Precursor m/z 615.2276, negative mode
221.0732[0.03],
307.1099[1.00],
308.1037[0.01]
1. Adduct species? [2M-H]-
2. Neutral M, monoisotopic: 308.1172
3. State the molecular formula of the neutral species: C15H17FN2O4
4. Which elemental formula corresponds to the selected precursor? C30H33F2N4O8-
5. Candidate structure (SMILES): CC(CNC(=O)c1cc(N2CCCC2=O)ccc1F)C(=O)O
6. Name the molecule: 3-{[2-fluoro-5-(2-oxopyrrolidin-1-yl)phenyl]formamido}-2-methylpropanoic acid
7. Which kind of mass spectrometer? Bruker timsTOF Pro 2
8. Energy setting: 40 eV
9. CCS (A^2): 227.8
